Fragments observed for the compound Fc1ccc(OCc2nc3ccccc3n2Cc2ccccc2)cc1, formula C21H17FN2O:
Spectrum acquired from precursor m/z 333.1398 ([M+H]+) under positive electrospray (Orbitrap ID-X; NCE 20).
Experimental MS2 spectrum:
m/z (Th) | 91.0541 | 207.0921 | 212.0492 | 221.1075 | 222.1152 | 333.1397
relative abundance | 0.20 | 0.05 | 0.06 | 0.46 | 0.97 | 1.00
